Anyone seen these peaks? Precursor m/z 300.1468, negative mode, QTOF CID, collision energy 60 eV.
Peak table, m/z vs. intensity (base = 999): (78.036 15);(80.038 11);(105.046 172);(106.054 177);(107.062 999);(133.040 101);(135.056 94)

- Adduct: [M-H]-
- Fragment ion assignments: 135.056 C7H7N2O-; 133.040 C7H5N2O-; 107.062 C6H7N2-; 106.054 C6H6N2-; 105.046 C6H5N2-
- Which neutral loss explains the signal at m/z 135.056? C8H11N3O
- Which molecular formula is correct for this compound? C15H19N5O2
- Molecular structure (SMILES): Cn1nc(C(=O)NC2(c3ncc[nH]3)CCOC2)cc1C1CC1
- What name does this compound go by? 5-cyclopropyl-N-[3-(1H-imidazol-2-yl)oxolan-3-yl]-1-methyl-1H-pyrazole-3-carboxamide
